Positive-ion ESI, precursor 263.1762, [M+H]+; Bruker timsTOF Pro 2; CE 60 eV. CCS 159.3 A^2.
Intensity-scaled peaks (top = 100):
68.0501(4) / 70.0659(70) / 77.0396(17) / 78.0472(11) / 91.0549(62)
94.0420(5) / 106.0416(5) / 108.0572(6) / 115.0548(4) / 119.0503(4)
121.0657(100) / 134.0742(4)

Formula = C15H22N2O2
Smiles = COc1cccc(CC(C)NC(=O)C2CCCN2)c1
